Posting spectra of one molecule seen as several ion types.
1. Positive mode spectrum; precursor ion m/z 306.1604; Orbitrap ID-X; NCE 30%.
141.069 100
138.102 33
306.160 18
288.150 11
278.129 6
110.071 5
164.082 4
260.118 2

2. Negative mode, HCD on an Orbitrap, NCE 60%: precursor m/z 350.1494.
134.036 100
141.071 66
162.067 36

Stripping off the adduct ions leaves 305.1531 from 306.1604 as [M+H]+, 305.1512 from 350.1494 as [M+HCOO]-.
Formula	C19H19N3O
Fragments	from the [M+H]+ precursor, 288.150 C19H18N3+, 278.129 C17H16N3O+, 141.069 C11H9+, 138.102 C7H12N3+, 110.071 C5H8N3+
Smiles	O=C(Cc1ccc2ccccc2c1)Nc1cc(C2CCC2)[nH]n1
Name	CDK5 inhibitor 20-223
